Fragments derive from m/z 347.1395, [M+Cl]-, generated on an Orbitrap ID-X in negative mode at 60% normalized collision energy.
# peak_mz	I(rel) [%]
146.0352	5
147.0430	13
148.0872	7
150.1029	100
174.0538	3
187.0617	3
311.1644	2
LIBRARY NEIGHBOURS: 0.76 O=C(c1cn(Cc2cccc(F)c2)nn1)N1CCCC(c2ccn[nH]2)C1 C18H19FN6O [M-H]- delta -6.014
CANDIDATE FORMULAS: C16H20N6O (+0.8 ppm), C13H29FN2OS2 (-1.4 ppm), C15H24F4O2 (-3.7 ppm), C14H25N4O2P (-4.5 ppm); 15 CHNOPSFCl formulas within 5 ppm
FORMULA: C16H20N6O
FRAGMENTS: 187.0617 C9H7N4O-
RDBE: 10
SMILES: COc1ccc2[nH]c(CN3CCC(c4ncc[nH]4)CC3)nc2n1
